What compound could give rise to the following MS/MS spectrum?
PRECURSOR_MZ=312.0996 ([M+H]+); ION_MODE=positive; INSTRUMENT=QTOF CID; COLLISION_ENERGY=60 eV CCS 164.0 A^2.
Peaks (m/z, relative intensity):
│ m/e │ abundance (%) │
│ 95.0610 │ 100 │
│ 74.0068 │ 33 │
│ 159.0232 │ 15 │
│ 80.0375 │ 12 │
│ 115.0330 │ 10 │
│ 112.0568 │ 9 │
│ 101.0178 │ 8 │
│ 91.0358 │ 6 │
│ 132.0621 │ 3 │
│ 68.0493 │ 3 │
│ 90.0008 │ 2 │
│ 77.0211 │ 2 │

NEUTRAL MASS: 311.0915
FORMULA: C11H16F3N3O2S
SMILES: Cc1nc(S(=O)(=O)N2CC(C)(CC(F)(F)F)C2)cn1C
NAME: 1,2-dimethyl-4-{[3-methyl-3-(2,2,2-trifluoroethyl)azetidin-1-yl]sulfonyl}-1H-imidazole
